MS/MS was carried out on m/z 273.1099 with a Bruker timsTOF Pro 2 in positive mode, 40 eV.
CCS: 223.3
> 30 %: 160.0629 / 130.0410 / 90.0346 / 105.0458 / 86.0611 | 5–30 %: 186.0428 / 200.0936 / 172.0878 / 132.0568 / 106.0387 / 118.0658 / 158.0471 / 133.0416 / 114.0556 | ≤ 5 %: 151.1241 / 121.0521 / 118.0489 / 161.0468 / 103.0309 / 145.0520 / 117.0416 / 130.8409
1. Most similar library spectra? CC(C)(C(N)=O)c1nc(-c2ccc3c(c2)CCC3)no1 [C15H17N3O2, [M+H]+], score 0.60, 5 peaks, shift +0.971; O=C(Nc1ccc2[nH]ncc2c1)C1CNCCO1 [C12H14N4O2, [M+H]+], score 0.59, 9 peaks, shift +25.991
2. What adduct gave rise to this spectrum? [M+H]+
3. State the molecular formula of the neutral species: C12H12N6O2
4. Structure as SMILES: CC(C)(C(N)=O)c1nc(-c2ccc3[nH]nnc3c2)no1
